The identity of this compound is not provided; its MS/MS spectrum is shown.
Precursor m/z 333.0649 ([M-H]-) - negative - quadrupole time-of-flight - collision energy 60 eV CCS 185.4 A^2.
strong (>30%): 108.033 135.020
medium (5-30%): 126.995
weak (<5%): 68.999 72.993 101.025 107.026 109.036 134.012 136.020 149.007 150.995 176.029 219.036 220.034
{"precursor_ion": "C16H14ClN2O4-", "formula": "C16H15ClN2O4", "rdbe": "10", "name": "N-[6-(4-chlorophenoxy)pyridin-3-yl]-1,4-dioxane-2-carboxamide", "smiles": "O=C(Nc1ccc(Oc2ccc(Cl)cc2)nc1)C1COCCO1"}
